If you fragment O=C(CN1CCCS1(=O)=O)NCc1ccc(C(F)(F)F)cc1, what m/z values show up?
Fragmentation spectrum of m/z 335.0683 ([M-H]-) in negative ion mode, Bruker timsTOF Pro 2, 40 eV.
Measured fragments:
+++ (>30%): m/z 91.982 [CH2NO2S-], 120.013 [C3H6NO2S-]
++ (5-30%): m/z 63.963 [O2S-], 64.971 [HO2S-], 90.987 [C2H3O2S-], 145.027 [C7H4F3-], 231.074
+ (<5%): m/z 96.046, 200.032
CCS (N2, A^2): 172.3
